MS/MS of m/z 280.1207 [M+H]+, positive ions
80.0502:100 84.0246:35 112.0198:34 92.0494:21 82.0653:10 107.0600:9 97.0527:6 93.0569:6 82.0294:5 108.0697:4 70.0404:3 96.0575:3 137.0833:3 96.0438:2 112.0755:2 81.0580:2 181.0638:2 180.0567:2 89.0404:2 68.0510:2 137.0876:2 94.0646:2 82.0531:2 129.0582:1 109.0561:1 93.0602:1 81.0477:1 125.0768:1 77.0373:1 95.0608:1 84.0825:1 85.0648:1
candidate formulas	C12H14FN5O2 (+1.0 ppm), C11H21NO5S (-2.2 ppm), C7H14F5N5O (+5.6 ppm); 21 CHNOPSFCl formulas within 10 ppm
formula	C12H14FN5O2
smiles	COC1CN(C(=O)c2cc(F)c[nH]2)CC1c1c[nH]nn1
instrument	Bruker timsTOF Pro 2
collision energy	60 eV
ccs	160.4
